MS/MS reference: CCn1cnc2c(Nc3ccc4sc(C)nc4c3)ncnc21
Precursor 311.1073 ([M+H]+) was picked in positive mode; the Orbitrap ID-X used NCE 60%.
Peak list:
strong (>30%): 190.0433 283.0763
medium (5-30%): 94.0398 148.0214 164.0402 165.0480 175.0325 242.0496 256.0651 266.0496 281.0612 311.1078
weak (<5%): 109.0509 112.0504 119.0355 124.0213 209.0694 215.0386
